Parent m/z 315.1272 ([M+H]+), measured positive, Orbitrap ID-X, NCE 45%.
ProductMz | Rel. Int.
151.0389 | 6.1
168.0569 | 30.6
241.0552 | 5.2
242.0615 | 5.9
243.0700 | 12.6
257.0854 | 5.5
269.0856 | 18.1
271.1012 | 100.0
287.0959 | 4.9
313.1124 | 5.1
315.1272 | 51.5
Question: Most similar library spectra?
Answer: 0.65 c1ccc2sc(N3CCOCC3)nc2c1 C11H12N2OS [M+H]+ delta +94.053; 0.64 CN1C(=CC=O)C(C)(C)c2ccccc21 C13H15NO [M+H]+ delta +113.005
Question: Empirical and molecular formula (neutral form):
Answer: C16H18N4OS
Question: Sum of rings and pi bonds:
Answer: 10
Question: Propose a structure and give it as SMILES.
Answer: N#Cc1sc2nc(N3CCOCC3)c3c(c2c1N)CCCC3
